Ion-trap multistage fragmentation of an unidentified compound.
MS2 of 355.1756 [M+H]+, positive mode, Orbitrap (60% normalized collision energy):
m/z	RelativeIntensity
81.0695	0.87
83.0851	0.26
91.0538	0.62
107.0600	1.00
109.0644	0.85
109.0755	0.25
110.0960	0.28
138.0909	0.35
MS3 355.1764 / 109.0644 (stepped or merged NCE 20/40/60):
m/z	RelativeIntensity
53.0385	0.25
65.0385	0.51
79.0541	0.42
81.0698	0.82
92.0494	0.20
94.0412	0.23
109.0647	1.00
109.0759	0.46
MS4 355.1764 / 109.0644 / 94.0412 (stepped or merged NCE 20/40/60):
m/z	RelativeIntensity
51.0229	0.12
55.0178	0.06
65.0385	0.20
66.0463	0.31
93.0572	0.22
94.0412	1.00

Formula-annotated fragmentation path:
C19H23N4O3+, minus C12H14N4O2 gives C7H9O+, minus CH3 gives C6H6O+
FORMULA: C19H22N4O3
SMILES: Cc1oncc1C(=O)Nc1ccc(NC(=O)C2CC23CCNCC3)cc1
